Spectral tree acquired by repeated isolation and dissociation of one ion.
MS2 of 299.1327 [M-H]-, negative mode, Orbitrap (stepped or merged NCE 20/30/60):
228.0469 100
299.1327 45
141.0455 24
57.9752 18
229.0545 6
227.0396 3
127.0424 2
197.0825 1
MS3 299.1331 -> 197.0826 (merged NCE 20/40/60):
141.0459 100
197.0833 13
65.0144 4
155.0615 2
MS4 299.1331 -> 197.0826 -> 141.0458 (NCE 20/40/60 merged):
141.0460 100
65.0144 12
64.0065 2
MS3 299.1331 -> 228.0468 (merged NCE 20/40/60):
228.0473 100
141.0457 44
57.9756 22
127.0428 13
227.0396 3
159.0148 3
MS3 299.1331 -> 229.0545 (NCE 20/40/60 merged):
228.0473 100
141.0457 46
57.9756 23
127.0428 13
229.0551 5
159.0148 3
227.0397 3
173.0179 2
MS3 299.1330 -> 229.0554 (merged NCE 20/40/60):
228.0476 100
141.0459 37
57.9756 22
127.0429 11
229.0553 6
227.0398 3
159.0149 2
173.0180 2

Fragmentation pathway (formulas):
C16H19N4S- -(C5H10S)-> C11H9N4- -(C2H4N2)-> C9H5N2-
C16H19N4S- -(C5H11)-> C11H8N4S-
C16H19N4S- -(C5H10)-> C11H9N4S-
C16H19N4S- -(C5H10)-> C11H9N4S-
{"formula": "C16H20N4S", "smiles": "CC(C)CCSc1nnc(-c2c[nH]c3ccccc23)n1C"}
